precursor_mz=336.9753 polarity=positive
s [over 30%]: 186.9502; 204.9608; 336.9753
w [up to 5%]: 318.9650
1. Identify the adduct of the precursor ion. [M+H]+
2. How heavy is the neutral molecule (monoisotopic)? 335.9680
3. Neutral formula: C12H9BrN4OS
4. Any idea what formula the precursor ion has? C12H10BrN4OS+
5. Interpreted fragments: 318.9650 C12H8BrN4S+, 186.9502 C5H4BrN2O+
6. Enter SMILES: Cn1cc(Br)c(C(=O)Nc2nc3ccccc3s2)n1
7. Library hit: 1h-pyrazole-3-carboxamide,n-2-benzo[d]thiazolyl-4-bromo-1-methyl-
8. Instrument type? Orbitrap ID-X
9. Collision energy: NCE 20
